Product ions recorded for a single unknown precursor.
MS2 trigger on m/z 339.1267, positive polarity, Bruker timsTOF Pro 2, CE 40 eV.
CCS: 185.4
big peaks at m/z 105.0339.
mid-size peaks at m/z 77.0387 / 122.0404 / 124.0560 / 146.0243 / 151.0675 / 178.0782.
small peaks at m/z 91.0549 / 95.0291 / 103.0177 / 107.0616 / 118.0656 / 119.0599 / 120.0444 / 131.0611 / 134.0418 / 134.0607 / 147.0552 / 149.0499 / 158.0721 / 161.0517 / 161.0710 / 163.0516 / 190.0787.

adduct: [M+H]+
formula: C18H15FN4O2
smiles: O=C(CNC(=O)c1ccccc1)Nc1cnn(-c2ccccc2F)c1
